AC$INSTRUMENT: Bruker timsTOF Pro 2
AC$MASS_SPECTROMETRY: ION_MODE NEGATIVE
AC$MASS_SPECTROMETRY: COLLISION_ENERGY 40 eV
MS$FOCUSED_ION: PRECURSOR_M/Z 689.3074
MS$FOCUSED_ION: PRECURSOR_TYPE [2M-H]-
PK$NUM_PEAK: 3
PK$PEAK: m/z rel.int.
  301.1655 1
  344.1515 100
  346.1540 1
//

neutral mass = 345.1576
formula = C19H23NO5
